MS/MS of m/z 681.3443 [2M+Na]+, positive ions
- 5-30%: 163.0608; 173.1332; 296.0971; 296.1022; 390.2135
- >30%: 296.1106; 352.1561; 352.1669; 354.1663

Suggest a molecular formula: C15H27N3O3S. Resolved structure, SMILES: Cc1nn(C(C)(C)C)c(C)c1S(=O)(=O)N1CCOCC1(C)C. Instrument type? Bruker timsTOF Pro 2. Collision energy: 60 eV. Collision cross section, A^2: 263.8.
